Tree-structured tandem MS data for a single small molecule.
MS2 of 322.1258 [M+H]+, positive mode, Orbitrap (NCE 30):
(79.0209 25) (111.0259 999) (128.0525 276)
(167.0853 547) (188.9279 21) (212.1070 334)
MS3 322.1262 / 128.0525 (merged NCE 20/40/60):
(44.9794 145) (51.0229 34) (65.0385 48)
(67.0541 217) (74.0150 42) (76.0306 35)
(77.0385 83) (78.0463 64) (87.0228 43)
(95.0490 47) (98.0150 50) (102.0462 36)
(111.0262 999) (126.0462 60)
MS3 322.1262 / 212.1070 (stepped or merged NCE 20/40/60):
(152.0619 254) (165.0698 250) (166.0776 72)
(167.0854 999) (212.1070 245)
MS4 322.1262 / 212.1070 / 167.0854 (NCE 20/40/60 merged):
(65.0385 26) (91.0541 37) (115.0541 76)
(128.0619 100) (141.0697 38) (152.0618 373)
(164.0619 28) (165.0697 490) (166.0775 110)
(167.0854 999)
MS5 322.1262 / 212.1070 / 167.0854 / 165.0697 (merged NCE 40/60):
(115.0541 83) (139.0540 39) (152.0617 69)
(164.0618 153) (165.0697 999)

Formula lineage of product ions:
C20H20NOS+, minus C14H10O gives C6H10NS+
C20H20NOS+, minus C6H6S gives C14H14NO+, minus CH3NO gives C13H11+, minus H2 gives C13H9+
formula	C20H19NOS
smiles	O=C(Cc1ccc(-c2ccccc2)cc1)NCCc1cccs1
